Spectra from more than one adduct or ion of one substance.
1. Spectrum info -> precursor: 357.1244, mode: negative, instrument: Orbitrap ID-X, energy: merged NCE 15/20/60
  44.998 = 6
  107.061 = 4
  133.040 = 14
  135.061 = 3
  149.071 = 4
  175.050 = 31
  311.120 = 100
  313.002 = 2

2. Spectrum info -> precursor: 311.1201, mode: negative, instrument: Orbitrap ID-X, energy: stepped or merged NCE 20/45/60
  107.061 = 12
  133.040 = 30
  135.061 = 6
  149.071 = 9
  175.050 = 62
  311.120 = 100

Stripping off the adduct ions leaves 312.1262 from 357.1244 as [M+HCOO]-; 312.1274 from 311.1201 as [M-H]-.
Suggest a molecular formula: C18H17FN2O2
Fragment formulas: from the [M+HCOO]- precursor, 175.050 C9H7N2O2-, 149.071 C8H9N2O-, 133.040 C7H5N2O-, 107.061 C6H7N2-
Canonical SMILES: CC(=O)Nc1cccc(NC(=O)C2(c3ccc(F)cc3)CC2)c1
